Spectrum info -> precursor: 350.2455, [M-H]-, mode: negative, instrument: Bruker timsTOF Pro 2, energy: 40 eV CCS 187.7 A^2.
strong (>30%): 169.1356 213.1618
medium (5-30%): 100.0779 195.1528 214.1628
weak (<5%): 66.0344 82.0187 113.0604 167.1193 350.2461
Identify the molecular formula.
C19H33N3O3
Molecular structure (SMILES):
CCC(NC(=O)C(C(C)C)N1CC(C)OC(C)C1)c1c(C)noc1C
Name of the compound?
N-[1-(3,5-dimethyl-1,2-oxazol-4-yl)propyl]-2-(2,6-dimethylmorpholin-4-yl)-3-methylbutanamide
